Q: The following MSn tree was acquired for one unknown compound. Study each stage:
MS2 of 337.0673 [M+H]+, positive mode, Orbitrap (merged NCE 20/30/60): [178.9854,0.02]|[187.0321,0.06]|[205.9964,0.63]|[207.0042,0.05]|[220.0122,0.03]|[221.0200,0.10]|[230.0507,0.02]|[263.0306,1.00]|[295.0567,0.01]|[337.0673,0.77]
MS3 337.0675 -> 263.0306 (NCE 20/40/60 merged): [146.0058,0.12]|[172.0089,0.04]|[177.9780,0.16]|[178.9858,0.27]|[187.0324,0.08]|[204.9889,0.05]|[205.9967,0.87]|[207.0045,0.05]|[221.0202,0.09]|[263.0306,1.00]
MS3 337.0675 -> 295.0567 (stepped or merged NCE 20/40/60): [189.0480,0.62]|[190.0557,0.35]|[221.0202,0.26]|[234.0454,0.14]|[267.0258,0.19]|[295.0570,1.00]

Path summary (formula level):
C15H17N2O3S2+ -(C3H6O2)-> C12H11N2OS2+
C15H17N2O3S2+ -(C2H2O)-> C13H15N2O2S2+
What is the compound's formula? C15H16N2O3S2
Suggested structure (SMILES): c12sc3ncnc(SCC(C)=O)c3c1C(C(=O)OCC)CC2
